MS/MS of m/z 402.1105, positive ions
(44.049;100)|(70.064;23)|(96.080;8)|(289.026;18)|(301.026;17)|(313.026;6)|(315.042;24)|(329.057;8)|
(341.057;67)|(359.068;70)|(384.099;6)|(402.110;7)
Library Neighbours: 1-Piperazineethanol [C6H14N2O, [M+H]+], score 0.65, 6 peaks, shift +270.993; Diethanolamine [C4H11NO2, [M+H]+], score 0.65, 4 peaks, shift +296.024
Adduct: [M+H]+
Formula: C21H20ClNO5
Fragments: 359.068 C19H16ClO5+, 341.057 C19H14ClO4+, 44.049 C2H6N+
Diagnostic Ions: 70.064 = pyrrolinium (proline/pyrrolidine immonium)
Class: Phenylpropanoids and polyketides > Flavonoids > Flavones
Name: riviciclib
Smiles: CN1CCC(c2c(O)cc(O)c3c(=O)cc(-c4ccccc4Cl)oc23)C1CO
Instrument: Orbitrap ID-X
Collision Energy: NCE 45%
